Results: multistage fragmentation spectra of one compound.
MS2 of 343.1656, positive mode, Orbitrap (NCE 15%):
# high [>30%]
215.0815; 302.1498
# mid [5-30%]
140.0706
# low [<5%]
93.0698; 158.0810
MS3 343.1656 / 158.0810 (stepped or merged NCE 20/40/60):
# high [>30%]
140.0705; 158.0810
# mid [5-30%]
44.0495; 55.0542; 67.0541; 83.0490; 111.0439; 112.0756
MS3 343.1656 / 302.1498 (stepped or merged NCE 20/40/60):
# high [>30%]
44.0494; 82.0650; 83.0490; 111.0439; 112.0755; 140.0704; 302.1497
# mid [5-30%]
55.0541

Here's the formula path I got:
C19H23N2O4+, minus C12H11NO gives C7H12NO3+
C19H23N2O4+, minus CHN2 gives C18H22O4+
Adduct	[M+H]+
Formula	C19H22N2O4
Smiles	O=C(NC1(CCO)CCOCC1)c1noc2c1CCc1ccccc1-2
